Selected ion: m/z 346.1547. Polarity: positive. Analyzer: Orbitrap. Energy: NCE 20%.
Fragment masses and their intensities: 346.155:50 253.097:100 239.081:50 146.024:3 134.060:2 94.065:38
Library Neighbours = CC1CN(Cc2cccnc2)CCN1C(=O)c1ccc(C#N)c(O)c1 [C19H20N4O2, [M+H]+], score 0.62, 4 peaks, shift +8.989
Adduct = [M+H]+
Formula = C21H19N3O2
Fragments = 253.097 C15H13N2O2+, 239.081 C14H11N2O2+, 94.065 C6H8N+
Rdbe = 14
Smiles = CN(C(=O)c1cccc(NC(=O)Nc2ccccc2)c1)c1ccccc1
Name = 3-[(anilinocarbonyl)amino]-N-methyl-N-phenylbenzamide
